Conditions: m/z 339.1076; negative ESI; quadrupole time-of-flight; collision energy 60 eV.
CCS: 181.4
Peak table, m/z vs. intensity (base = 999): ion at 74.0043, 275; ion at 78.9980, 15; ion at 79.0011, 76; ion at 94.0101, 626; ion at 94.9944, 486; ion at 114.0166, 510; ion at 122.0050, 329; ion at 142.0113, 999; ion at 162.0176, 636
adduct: [M-H]-
candidate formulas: C15H15F3N4O2 (+0.5 ppm), C20H18ClFN2 (+1.8 ppm), C15H27Cl2O2P (+6.8 ppm), C11H11F3N10 (+8.4 ppm), C15H20F4O2S (+8.4 ppm); 75 CHNOPSFCl formulas within 10 ppm
formula: C15H15F3N4O2
smiles: CN(C)c1ncccc1CNC(=O)c1ccc(C(F)(F)F)c(=O)[nH]1
